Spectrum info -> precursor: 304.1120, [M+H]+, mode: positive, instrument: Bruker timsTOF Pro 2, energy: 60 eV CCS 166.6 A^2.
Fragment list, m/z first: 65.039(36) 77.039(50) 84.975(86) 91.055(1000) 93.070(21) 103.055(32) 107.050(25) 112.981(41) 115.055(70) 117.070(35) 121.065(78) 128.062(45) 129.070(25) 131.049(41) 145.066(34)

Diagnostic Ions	91.055 = benzyl/tropylium; 77.039 = phenyl
Formula	C15H17N3O2S
Smiles	COc1ccccc1CC1CCCN1C(=O)c1csnn1
